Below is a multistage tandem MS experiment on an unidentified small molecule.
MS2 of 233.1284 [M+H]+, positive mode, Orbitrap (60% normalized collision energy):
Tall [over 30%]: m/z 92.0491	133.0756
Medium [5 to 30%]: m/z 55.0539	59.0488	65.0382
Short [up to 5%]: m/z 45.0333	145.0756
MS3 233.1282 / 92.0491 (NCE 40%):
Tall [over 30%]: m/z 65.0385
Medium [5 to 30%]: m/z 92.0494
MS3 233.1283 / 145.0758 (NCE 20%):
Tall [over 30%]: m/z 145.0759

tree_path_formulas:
C13H17N2O2+, minus C4H8O2 gives C9H9N2+
1. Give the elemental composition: C13H16N2O2
2. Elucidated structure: Cc1nc2ccccc2n1C(C(=O)O)C(C)C
